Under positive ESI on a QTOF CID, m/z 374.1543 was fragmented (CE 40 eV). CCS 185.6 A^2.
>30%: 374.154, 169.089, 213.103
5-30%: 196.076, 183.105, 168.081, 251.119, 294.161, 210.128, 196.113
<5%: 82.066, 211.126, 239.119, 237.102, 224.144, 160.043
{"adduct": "[M+H]+", "formula": "C19H23N3O3S", "smiles": "CS(=O)(=O)N1CCC(NC(=O)c2cc(C3CC3)nc3ccccc23)CC1"}
